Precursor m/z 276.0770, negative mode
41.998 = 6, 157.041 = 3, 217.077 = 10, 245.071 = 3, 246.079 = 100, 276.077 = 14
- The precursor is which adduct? [M-H]-
- Monoisotopic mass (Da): 277.0851
- Which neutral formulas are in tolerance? C11H12ClN7 (0.0 ppm), C13H15ClF3N (-0.8 ppm), C16H11N3O2 (-3.1 ppm); 15 CHNOPSFCl formulas within 5 ppm
- Molecular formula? C16H11N3O2
- Index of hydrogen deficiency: 13
- What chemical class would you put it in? Indoles and derivatives / Hydroxyindoles
- Exam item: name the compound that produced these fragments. INDIRUBIN-3'-MONOXIME
- Putative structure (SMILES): O=Nc1c(-c2c(O)[nH]c3ccccc23)[nH]c2ccccc12
- Instrument: Orbitrap ID-X, MSn scans merged into one pseudo-MS2
- Which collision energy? stepped or merged NCE 20/30/40/60
